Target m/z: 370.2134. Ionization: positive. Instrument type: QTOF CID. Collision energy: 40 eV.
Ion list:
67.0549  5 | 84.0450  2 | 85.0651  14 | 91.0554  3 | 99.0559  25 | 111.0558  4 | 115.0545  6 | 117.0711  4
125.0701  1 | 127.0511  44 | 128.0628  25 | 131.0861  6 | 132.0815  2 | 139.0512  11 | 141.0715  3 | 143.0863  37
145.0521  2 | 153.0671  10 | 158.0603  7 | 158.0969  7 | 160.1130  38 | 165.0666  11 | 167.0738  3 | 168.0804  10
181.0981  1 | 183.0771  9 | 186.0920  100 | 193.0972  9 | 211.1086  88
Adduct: [M+H]+
Formula: C21H27N3O3
Smiles: O=C(NC1CCN(C2CCOCC2)C1=O)N1CCC=C(c2ccccc2)C1
